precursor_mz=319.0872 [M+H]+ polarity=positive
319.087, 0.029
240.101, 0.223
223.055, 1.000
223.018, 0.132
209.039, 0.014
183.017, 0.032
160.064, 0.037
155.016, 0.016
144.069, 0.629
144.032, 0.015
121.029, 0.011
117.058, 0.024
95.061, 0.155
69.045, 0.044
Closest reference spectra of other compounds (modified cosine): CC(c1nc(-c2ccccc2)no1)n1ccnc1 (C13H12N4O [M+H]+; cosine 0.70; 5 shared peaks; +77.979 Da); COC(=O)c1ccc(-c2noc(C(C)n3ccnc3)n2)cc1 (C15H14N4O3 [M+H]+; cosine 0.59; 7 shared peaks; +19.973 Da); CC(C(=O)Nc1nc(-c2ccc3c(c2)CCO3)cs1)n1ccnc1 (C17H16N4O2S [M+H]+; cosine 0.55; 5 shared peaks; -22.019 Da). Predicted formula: C14H14N4O3S. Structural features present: sulfone, benzene ring, imidazole. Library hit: 5-[1-(1H-imidazol-1-yl)ethyl]-3-(4-methanesulfonylphenyl)-1,2,4-oxadiazole. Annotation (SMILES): CC(c1nc(-c2ccc(S(C)(=O)=O)cc2)no1)n1ccnc1. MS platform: Bruker timsTOF Pro 2. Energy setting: 40 eV. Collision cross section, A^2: 186.7.
